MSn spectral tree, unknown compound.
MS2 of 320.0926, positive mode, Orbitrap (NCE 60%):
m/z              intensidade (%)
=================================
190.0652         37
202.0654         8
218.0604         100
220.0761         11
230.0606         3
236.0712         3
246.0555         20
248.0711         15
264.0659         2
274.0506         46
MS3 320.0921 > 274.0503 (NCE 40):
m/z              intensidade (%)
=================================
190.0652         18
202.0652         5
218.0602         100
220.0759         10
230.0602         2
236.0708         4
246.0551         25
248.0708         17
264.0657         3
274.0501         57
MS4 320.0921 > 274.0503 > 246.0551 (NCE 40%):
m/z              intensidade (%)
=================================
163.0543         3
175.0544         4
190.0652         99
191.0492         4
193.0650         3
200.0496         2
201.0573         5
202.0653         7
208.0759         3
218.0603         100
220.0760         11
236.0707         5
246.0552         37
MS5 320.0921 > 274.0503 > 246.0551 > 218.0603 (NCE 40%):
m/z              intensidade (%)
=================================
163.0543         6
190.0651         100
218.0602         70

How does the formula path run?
C19H14NO4+ -(C2H6O)-> C17H8NO3+ -(CO)-> C16H8NO2+ -(CO)-> C15H8NO+
Adduct: [M+H]+
Formula: C19H13NO4
Class: Anthracenes
Name: NQDI-1
Smiles: CCOC(=O)c1c2c3c(cccc3[nH]c1=O)C(=O)c1ccccc1-2
